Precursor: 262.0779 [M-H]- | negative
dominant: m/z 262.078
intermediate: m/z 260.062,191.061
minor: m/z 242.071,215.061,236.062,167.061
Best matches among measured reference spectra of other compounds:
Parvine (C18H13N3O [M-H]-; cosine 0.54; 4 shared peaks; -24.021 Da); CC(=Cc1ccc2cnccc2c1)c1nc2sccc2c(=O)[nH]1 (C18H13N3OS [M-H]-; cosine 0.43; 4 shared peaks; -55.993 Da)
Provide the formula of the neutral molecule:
C16H10FN3
Which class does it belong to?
Pyridoindoles
Functional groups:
benzene ring, pyridine, indole, aryl fluoride
Structure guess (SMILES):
Fc1ccc(-c2ccc3c(c2)[nH]c2ccncc23)cn1
Instrument:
Orbitrap ID-X
CE:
stepped or merged NCE 20/60/75
